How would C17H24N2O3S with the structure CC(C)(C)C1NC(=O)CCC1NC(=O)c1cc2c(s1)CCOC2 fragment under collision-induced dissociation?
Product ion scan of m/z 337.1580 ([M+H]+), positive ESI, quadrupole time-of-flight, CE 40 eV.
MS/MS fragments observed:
109.011:5 137.006:53 167.016:100 184.044:3
